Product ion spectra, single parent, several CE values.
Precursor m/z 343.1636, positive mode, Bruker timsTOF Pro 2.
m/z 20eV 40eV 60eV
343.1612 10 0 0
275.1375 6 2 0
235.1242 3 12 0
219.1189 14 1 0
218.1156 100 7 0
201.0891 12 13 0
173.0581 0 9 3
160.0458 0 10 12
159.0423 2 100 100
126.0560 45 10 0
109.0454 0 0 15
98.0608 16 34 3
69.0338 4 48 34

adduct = [M+H]+
fragments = 235.1242 C13H16FN2O+; 218.1156 C11H15F3N+; 201.0891 C11H12F3+; 126.0560 C6H8NO2+; 109.0454 C7H6F+; 98.0608 C5H8NO+; 69.0338 C4H5O+
formula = C17H21F3N2O2
smiles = CC(C)(CNC(=O)CNC(=O)C1CC1)c1cccc(C(F)(F)F)c1
